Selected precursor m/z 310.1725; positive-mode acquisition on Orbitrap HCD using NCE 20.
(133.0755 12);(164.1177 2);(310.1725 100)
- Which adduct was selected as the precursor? [M+H]+
- what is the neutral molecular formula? C16H21F2N3O
- Which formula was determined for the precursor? C16H22F2N3O+
- Exercise: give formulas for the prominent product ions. 133.0755 C8H9N2+
- IHD? 7
- In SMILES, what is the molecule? CN(C(=O)C1CCC(F)(F)CC1)C1CN(c2ccccn2)C1
